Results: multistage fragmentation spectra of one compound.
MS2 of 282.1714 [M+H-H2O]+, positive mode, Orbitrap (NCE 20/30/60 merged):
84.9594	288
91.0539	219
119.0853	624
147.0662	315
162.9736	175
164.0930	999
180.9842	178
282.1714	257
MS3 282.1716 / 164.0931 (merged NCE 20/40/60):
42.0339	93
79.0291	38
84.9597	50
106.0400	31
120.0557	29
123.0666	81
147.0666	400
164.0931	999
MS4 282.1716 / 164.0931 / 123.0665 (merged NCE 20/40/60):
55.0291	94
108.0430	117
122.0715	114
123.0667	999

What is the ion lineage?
C16H20N5+, minus C9H10 gives C7H10N5+, minus C2H3N gives C5H7N4+
formula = C16H21N5O
smiles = Cn1ccc(-c2[nH]ncc2C(=O)NC2CC23CCCCC3)n1
